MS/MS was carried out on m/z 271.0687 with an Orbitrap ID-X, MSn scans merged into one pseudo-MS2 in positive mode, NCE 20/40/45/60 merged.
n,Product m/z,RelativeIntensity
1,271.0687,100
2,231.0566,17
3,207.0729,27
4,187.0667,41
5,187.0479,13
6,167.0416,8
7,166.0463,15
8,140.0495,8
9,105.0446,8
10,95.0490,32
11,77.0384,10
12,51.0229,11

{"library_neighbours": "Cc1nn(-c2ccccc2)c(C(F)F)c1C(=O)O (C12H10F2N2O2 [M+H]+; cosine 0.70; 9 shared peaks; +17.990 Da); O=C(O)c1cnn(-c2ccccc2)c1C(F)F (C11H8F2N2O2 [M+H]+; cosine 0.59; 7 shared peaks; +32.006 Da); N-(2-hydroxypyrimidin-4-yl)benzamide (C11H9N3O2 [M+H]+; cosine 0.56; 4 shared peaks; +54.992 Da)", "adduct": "[M+H]+", "neutral_mass": "270.0616", "candidate_formulas": "C10H6N8O2 (+0.2 ppm), C12H9F3N2O2 (-0.7 ppm), C14H13ClF2O (-3.2 ppm), C8H19N2O2PS2 (-4.2 ppm); 19 CHNOPSFCl formulas within 5 ppm", "formula": "C12H9F3N2O2", "fragments": "231.0566 C12H8FN2O2+, 207.0729 C11H9F2N2+, 187.0667 C11H8FN2+, 140.0495 C10H6N+, 77.0384 C6H5+", "smiles": "Cc1nn(-c2ccccc2)c(C(F)(F)F)c1C(=O)O"}
